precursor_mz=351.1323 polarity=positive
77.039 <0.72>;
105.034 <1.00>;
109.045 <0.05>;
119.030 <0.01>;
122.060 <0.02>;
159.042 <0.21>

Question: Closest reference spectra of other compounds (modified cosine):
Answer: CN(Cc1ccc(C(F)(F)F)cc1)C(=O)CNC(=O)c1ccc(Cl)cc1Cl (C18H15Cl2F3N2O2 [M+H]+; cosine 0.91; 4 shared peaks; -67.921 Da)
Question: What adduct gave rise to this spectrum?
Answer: [M+H]+
Question: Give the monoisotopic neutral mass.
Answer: 350.1242
Question: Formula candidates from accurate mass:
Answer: C11H17F3N8S (+0.4 ppm), C18H17F3N2O2 (+2.3 ppm), C11H25F2N2O4PS (+2.7 ppm), C9H24Cl2N6O4 (+4.0 ppm), C14H24Cl2N4O2 (-7.4 ppm); 90 CHNOPSFCl formulas within 10 ppm
Question: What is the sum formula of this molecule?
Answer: C18H17F3N2O2
Question: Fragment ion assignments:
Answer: 159.042 C8H6F3+, 109.045 C7H6F+, 105.034 C7H5O+, 77.039 C6H5+
Question: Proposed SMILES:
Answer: O=C(CCNC(=O)c1ccccc1)NCc1cccc(C(F)(F)F)c1
Question: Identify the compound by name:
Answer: 3-(phenylformamido)-N-{[3-(trifluoromethyl)phenyl]methyl}propanamide
Question: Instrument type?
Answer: Bruker timsTOF Pro 2
Question: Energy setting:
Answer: 60 eV
Question: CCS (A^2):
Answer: 185.2
